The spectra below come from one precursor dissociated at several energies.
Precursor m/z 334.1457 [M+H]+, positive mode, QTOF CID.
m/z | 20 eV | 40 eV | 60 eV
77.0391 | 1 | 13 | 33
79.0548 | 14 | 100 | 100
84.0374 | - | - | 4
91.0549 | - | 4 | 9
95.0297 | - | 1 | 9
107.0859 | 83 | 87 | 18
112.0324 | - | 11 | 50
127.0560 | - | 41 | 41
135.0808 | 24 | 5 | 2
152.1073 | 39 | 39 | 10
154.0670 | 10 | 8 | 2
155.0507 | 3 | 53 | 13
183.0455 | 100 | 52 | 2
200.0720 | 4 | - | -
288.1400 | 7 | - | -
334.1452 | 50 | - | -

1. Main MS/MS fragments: 183.0455 C9H8FO3+; 155.0507 C8H8FO2+; 152.1073 C9H14NO+; 135.0808 C9H11O+; 127.0560 C7H8FO+; 112.0324 C6H5FO+; 107.0859 C8H11+; 77.0391 C6H5+
2. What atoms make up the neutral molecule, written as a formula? C18H20FNO4
3. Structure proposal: COc1ccc(C(NC(=O)C2CC3C=CC2CC3)C(=O)O)cc1F
